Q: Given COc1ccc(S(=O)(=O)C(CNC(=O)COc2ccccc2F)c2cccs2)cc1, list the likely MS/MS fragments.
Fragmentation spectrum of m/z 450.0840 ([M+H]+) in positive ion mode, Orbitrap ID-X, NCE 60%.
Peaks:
#ProductMz  relative abundance  assignment
70.9946  4
95.0488  7  C6H7O+
97.0103  10  C5H5S+
97.0444  48  C6H6F+
111.0259  81  C6H7S+
123.0259  18
125.0393  100  C7H6FO+
126.0368  33  C6H8NS+
133.0518  13  C8H7NO+
138.0368  28  C7H8NS+
139.0447  6  C7H9NS+
167.0397  7  C8H9NOS+
